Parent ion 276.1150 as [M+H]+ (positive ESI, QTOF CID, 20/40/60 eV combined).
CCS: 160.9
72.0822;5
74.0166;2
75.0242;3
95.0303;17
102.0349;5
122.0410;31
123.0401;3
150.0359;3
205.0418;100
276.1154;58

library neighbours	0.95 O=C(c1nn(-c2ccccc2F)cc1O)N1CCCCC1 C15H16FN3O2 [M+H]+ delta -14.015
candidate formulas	C6H16ClF2N7O (+1.6 ppm), C14H14FN3O2 (+2.6 ppm), C12H19FNO3P (-3.4 ppm), C8H16F3N3O4 (-5.7 ppm); 23 CHNOPSFCl formulas within 10 ppm
formula	C14H14FN3O2
precursor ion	C14H15FN3O2+
fragments	205.0418 C10H6FN2O2+; 95.0303 C6H4F+; 72.0822 C4H10N+
neutral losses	C4H9N (pyrrolidine) to 205.0418
smiles	Fc1ccccc1-n1cc(O)c(C(=O)N2CCCC2)n1
name	1-(2-fluorophenyl)-3-(pyrrolidine-1-carbonyl)-1H-pyrazol-4-ol
